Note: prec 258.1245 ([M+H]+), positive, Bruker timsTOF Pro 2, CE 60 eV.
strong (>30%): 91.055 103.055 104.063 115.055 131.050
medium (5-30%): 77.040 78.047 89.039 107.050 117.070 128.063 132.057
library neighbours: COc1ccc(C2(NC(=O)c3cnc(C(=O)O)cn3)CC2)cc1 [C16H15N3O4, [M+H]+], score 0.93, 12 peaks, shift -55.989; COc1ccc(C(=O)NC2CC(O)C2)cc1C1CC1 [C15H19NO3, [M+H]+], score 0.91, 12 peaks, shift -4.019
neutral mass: 257.1164
candidate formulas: C6H17ClFN7O (+2.0 ppm), C14H15N3O2 (+3.1 ppm), C8H17F2N3O4 (-5.8 ppm), C9H15F4N3O (+8.2 ppm); 16 CHNOPSFCl formulas within 10 ppm
formula: C14H15N3O2
diagnostic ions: 77.040 = phenyl
rdbe: 9
smiles: COc1cccc(C2(C(=O)Nc3cc[nH]n3)CC2)c1
name: 1-(3-methoxyphenyl)-N-(1H-pyrazol-3-yl)cyclopropane-1-carboxamide
